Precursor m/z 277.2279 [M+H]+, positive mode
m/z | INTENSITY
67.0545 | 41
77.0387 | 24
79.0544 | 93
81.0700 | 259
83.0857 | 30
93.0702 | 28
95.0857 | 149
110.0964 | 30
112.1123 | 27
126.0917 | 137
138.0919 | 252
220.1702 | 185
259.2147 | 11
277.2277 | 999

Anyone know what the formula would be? C17H28N2O. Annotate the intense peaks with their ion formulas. 220.1702 C14H22NO+; 138.0919 C8H12NO+; 126.0917 C7H12NO+; 95.0857 C7H11+; 83.0857 C6H11+; 81.0700 C6H9+; 79.0544 C6H7+; 67.0545 C5H7+. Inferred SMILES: O=C(NC1CC1)C1CCCC(NCC2CC=CCC2)C1. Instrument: Bruker timsTOF Pro 2. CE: stepped 20/40/60 eV. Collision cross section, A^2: 171.3.
